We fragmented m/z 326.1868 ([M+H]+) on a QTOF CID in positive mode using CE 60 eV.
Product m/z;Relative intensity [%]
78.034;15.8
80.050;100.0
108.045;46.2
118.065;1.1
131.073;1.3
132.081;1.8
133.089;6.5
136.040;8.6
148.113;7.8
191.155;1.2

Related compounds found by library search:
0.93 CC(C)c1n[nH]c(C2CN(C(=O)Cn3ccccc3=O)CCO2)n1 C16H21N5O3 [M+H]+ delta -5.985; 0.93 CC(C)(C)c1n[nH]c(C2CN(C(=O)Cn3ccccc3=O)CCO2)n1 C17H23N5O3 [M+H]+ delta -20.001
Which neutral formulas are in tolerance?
C13H29Cl2N5 (-1.5 ppm), C19H23N3O2 (+1.5 ppm), C17H28NO3P (-3.6 ppm), C12H28N3O5P (+8.8 ppm); 27 CHNOPSFCl formulas within 10 ppm
Which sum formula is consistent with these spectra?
C19H23N3O2
Functional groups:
amide; aniline nitrogen; benzene ring; pyridine; piperazine
Give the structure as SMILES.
Cc1cccc(N2CCN(C(=O)Cn3ccccc3=O)CC2)c1C
